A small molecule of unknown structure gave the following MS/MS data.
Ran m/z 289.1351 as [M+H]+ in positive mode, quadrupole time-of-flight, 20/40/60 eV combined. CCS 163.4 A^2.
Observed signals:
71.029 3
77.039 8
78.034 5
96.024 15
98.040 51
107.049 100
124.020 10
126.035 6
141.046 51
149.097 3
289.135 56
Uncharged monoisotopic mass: 288.1274
Any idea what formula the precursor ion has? C16H18FN2O2+
Give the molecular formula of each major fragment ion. 141.046 C6H6FN2O+; 124.020 C6H3FNO+; 107.049 C7H7O+; 98.040 C5H5FN+; 96.024 C5H3FN+
Calculated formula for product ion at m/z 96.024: C5H3FN+
Going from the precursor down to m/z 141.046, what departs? C10H12O
Notable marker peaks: 107.049 = hydroxybenzyl, 77.039 = phenyl
What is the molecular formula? C16H17FN2O2
Double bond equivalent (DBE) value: 9
Contained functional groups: amide; phenol; benzene ring; pyridine; aryl fluoride
What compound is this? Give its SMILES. CC(CCc1ccc(O)cc1)NC(=O)c1cncc(F)c1
Compound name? 5-fluoro-N-[4-(4-hydroxyphenyl)butan-2-yl]pyridine-3-carboxamide
